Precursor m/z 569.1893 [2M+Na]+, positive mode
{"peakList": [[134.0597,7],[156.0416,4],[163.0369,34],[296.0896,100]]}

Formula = C15H15NO4
Fragments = 296.0896 C15H15NNaO4+, 156.0416 C8H7NNaO+, 134.0597 C8H8NO+
Smiles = CCc1ccc(C(=O)N(C)c2ccccc2C(=O)O)o1
Instrument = Bruker timsTOF Pro 2
Collision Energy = 40 eV
Ccs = 222.1
